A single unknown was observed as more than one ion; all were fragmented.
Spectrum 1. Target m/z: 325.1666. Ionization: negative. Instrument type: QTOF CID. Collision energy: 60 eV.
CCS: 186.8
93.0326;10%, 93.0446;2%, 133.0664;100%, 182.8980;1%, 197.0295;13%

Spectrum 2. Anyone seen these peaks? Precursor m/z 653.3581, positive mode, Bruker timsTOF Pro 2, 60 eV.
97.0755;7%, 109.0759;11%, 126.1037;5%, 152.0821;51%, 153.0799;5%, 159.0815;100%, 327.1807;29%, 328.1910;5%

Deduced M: 326.1739 from 325.1666 as [M-H]-, 326.1754 from 653.3581 as [2M+H]+.
- Give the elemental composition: C18H22N4O2
- Annotate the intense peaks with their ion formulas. from the [M-H]- precursor, 133.0664 C9H9O-
- Name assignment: 3-[(1,3-dimethyl-1H-pyrazol-5-yl)methyl]-1-[(1R)-1-(3-methyl-1-benzofuran-2-yl)ethyl]urea
- Assigned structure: Cc1cc(CNC(=O)NC(C)c2oc3ccccc3c2C)n(C)n1
